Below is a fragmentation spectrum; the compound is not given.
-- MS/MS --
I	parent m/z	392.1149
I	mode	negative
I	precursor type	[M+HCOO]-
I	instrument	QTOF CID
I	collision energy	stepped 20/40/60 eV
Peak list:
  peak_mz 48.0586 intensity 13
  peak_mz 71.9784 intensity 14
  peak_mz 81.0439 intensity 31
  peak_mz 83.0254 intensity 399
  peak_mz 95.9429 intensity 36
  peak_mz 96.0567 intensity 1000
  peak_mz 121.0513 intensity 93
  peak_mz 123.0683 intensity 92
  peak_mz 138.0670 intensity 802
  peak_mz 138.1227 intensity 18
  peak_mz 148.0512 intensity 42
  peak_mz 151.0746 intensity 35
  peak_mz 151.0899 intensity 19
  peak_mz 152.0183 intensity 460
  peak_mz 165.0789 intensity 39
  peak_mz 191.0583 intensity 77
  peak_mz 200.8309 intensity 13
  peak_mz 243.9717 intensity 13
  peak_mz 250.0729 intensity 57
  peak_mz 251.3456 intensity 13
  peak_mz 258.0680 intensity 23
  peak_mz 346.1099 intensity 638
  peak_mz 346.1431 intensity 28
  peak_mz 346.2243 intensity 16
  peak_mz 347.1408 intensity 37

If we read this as [M+HCOO]-, the neutral should be 392.1149 - 44.9982 = 347.1167 Da.
Formula: C14H17N7O2S, +0.7 ppm, RDBE 10 (one of 77 candidates at 10 ppm).
Explained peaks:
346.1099 C14H16N7O2S-, loss of formic acid from the adduct (CH2O2)
165.0789 C7H9N4O-, loss of C8H9N3O3S
152.0183 C7H6NOS-, loss of C8H12N6O3
151.0746 C5H7N6-, loss of C10H11NO4S
123.0683 C5H7N4-, loss of C10H11N3O4S
96.0567 C4H6N3-, loss of C11H12N4O4S
83.0254 C3H3N2O-, loss of C12H15N5O3S
So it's Cc1nc(Cn2nnc(NC(=O)NC(C)c3cccs3)c2C)no1, which fits C14H17N7O2S.
